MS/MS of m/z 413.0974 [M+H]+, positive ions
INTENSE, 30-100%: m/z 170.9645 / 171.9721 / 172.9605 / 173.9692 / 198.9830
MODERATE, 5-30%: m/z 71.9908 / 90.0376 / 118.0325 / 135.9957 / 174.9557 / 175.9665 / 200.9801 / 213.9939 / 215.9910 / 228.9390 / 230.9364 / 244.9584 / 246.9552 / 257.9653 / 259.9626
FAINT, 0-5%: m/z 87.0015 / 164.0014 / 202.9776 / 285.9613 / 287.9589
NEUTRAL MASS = 412.0891
CANDIDATE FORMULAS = C18H22Cl2N4OS (+2.4 ppm), C19H20ClF2N2O2P (-4.3 ppm), C16H21ClF3N2O3P (-7.1 ppm), C12H21ClN6O6S (-7.4 ppm); 251 CHNOPSFCl formulas within 10 ppm
FORMULA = C18H22Cl2N4OS
SMILES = CCNC(=O)CSc1nnc(-c2ccc(Cl)cc2Cl)n1C1CCCCC1
INSTRUMENT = Bruker timsTOF Pro 2
COLLISION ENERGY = 60 eV
CCS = 197.9
